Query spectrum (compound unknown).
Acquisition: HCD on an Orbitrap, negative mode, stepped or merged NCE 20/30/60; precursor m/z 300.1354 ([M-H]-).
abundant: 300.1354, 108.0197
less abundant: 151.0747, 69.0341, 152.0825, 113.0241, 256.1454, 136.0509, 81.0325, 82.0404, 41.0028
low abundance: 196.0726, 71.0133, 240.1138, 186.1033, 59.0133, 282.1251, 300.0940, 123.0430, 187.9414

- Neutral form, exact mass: 301.1426
- Annotated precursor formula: C16H18N3O3-
- Label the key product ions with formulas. 152.0825 C7H10N3O-; 151.0747 C7H9N3O-; 113.0241 C5H5O3-; 108.0197 C4H2N3O-; 69.0341 C4H5O-
- Identify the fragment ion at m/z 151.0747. C7H9N3O-
- The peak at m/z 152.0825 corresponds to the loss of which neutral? C9H8O2
- Anyone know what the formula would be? C16H19N3O3
- DBE: 9
- Detected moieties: carboxylic acid, amide, benzene ring, pyrazole
- Top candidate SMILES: Cc1ccccc1Cn1ccc(NC(=O)CCCC(=O)O)n1
